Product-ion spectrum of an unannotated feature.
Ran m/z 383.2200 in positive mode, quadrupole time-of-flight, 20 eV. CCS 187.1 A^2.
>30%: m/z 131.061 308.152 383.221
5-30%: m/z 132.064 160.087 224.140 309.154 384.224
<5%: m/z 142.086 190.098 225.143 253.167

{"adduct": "[M+H]+", "neutral_mass": "382.2117", "precursor_ion": "C20H27N6O2+", "fragments": "308.152 C17H18N5O+; 253.167 C12H21N4O2+; 224.140 C11H18N3O2+; 160.087 C9H10N3+; 131.061 C8H7N2+", "formula": "C20H26N6O2", "rdbe": "11", "groups": "lactam, methoxy, secondary amine, benzene ring, pyrazole", "smiles": "COCCN1C(=O)CC(CNCc2cccc3cn[nH]c23)C1c1cnn(C)c1"}
